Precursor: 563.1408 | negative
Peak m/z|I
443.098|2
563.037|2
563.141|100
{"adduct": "[M-H]-", "formula": "C26H28O14", "class": "Flavonoid glycosides", "np_class": "Shikimates and Phenylpropanoids; Flavonoids", "smiles": "c1c(-c2ccc(O)cc2)oc2c(C3OCC(O)C(O)C3O)c(O)c(C3OC(CO)C(O)C(O)C3O)c(O)c2c1=O", "name": "Vicenin 3", "reported_from": "Passiflora incarnata, Vitex polygama, Vitex lucens and 40 more", "instrument": "Orbitrap ID-X", "collision_energy": "20% (normalized)"}
